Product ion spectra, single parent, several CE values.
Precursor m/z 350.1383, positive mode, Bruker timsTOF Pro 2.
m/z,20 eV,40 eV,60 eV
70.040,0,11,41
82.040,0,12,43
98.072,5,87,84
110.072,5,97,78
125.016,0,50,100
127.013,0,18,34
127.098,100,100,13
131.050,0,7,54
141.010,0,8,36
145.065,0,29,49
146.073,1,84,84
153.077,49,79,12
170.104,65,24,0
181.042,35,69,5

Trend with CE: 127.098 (C5H11N4+) dominant early, 125.016 (C7H6Cl+) dominant late.
Q: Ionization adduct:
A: [M+H]+
Q: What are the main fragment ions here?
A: 181.042 C10H10ClO+, 170.104 C6H12N5O+, 153.077 C6H9N4O+, 145.065 C10H9O+, 141.010 C7H6ClO+, 131.050 C9H7O+, 127.098 C5H11N4+, 125.016 C7H6Cl+
Q: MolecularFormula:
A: C16H20ClN5O2
Q: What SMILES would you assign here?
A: CCn1cnnc1CNC(=O)NC1CCCOc2cc(Cl)ccc21
